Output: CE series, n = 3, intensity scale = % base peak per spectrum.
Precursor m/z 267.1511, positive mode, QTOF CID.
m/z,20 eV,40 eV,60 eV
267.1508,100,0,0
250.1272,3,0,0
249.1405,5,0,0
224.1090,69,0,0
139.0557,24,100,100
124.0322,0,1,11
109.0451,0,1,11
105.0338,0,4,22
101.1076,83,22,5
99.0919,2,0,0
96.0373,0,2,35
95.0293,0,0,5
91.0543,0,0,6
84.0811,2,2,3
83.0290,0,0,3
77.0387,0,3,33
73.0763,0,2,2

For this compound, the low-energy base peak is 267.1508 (C14H20FN2O2+) and the high-energy base peak is 139.0557 (C8H8FO+).
1. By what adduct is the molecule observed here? [M+H]+
2. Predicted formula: C14H19FN2O2
3. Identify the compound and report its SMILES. COc1ccc(CC(=O)N2CCCNCC2)cc1F
